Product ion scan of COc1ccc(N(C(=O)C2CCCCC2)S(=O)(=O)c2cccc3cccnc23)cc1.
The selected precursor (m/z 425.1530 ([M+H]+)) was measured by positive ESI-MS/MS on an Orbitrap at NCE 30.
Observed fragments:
55.0539 (87, C4H7+), 83.0850 (999, C6H11+), 111.0799 (66, C7H11O+), 122.0595 (27, C7H8NO+), 123.0673 (335, C7H9NO+), 216.1381 (48, C14H18NO+), 249.1021 (51), 297.0693 (52, C16H13N2O2S+), 315.0799 (417, C16H15N2O3S+)
